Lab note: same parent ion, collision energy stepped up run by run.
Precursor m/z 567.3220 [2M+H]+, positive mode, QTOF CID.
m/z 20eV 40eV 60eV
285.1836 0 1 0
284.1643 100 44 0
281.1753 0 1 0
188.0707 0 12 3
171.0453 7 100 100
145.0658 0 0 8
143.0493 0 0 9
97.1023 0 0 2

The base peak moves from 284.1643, C18H22NO2+, at the lowest energy to 171.0453, C11H7O2+, at the highest.
Question: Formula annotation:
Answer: C18H21NO2
Question: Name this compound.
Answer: N-(2-cyclopropyl-2-methylpropyl)-6-hydroxynaphthalene-1-carboxamide
Question: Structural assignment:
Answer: c1(C(=O)NCC(C)(C)C2CC2)cccc2cc(O)ccc12
